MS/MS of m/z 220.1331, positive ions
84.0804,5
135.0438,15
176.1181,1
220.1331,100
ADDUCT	[M+H]+
CANDIDATE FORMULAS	C13H17NO2 (-0.5 ppm), C8H18ClN5 (+3.4 ppm), C6H17N7S (-3.6 ppm)
FORMULA	C13H17NO2
NEUTRAL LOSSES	C5H11N (piperidine) to 135.0438
GROUPS	carboxylic acid; tertiary amine; benzene ring; piperidine
SMILES	O=C(O)c1ccc(CN2CCCCC2)cc1
INSTRUMENT	Orbitrap ID-X
COLLISION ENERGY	NCE 20
